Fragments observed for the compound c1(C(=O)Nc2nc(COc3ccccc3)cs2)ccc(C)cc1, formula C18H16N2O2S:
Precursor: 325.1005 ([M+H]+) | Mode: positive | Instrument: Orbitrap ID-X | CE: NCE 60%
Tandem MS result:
- 91.0542 (0.086)
- 109.0648 (0.066)
- 119.0492 (1.000)
